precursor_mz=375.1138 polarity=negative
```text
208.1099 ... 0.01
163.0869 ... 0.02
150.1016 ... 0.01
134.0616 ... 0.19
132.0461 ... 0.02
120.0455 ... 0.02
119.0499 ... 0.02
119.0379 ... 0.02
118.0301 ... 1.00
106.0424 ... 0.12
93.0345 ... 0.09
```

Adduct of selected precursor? [M-H]-. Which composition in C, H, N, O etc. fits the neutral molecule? C17H20N4O4S. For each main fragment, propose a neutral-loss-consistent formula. 134.0616 C8H8NO-; 118.0301 C7H4NO-. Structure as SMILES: CCn1cc(C2OCCC2NS(=O)(=O)Cc2noc3ccccc23)cn1. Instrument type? Bruker timsTOF Pro 2. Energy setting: 40 eV. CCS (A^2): 185.6.
